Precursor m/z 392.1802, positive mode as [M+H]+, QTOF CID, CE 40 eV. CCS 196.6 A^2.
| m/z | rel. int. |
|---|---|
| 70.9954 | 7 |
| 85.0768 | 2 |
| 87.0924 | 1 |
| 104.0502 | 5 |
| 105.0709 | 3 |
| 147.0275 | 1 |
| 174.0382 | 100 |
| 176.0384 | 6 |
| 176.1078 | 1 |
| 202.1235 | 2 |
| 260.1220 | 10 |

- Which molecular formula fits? C23H25N3OS
- Tentative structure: O=C(CCc1ccccc1)N1CCN(Cc2csc(-c3ccccc3)n2)CC1
